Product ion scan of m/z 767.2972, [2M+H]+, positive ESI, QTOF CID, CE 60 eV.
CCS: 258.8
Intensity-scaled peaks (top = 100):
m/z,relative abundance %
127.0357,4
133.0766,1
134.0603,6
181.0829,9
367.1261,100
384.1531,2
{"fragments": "134.0603 C8H8NO+, 127.0357 C7H5F2+", "formula": "C21H19F2N3O2", "groups": "amide, benzene ring, aryl fluoride", "smiles": "NC(=O)c1cccc(Cc2noc(C3(c4cc(F)cc(F)c4)CCCC3)n2)c1"}
